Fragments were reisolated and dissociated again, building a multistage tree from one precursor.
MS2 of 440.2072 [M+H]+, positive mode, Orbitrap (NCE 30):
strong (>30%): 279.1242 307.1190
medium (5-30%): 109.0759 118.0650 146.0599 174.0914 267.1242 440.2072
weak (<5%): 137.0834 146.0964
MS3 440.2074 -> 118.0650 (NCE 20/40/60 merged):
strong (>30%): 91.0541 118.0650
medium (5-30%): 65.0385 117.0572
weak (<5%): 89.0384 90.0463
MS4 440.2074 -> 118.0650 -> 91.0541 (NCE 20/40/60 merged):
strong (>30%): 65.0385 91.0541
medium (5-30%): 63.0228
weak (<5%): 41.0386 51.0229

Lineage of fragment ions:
C26H26N5O2+ -(C18H18N4O2)-> C8H8N+ -(CHN)-> C7H7+
FORMULA: C26H25N5O2
SMILES: n1(-c2nc(-c3ccccc3)cc(=O)n2CC(=O)N2CCCc3ccccc32)nc(C)cc1C
